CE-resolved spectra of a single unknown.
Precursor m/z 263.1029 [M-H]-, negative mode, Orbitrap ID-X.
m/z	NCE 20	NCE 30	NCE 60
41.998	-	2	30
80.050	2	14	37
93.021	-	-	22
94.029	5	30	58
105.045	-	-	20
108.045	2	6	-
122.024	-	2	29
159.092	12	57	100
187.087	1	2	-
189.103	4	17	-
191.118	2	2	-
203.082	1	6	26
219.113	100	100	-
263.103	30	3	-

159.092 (C10H11N2-) becomes the base peak at high energy, while 219.113 (C12H15N2O2-) holds that role at low energy.
Q: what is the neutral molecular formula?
C13H16N2O4
In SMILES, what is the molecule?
COc1ccnc(C(=O)NC(CC2CC2)C(=O)O)c1
